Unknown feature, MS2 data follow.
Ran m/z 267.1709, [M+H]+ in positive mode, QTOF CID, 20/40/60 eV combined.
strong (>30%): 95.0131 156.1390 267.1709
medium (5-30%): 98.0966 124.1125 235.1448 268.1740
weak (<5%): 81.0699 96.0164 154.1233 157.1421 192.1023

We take [M+H]+, so the intact neutral weighs 267.1709 - 1.0073 = 266.1636 Da.
There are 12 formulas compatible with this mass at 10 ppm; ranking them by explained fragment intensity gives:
C14H22N2O3 +2.2 ppm, 84%
C9H23ClN6O +5.4 ppm, 77%
C11H23FN2O4 -2.1 ppm, 26%
C7H22N8OS -0.4 ppm, 11%
C8H23N6O2P +6.1 ppm, 11%
best_formula=C14H22N2O3 ppm_error=+2.2 rdbe=5
Assign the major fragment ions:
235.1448 C13H19N2O2+, loss of methanol (CH4O)
156.1390 C9H18NO+, loss of C5H5NO2
124.1125 C8H14N+, loss of C6H9NO3
98.0966 C6H12N+, loss of C8H11NO3
95.0131 C5H3O2+, loss of C9H20N2O
Cleavage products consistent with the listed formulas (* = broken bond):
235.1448 *CCN1CCC(CNC(=O)c2ccoc2)CC1
156.1390 *CC1CCN(CCOC)CC1
124.1125 *CCN1CCC(C*)CC1
95.0131 *C(=O)c1ccoc1
With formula C14H22N2O3, the structure that explains the spectrum is COCCN1CCC(CNC(=O)c2ccoc2)CC1.
Isomeric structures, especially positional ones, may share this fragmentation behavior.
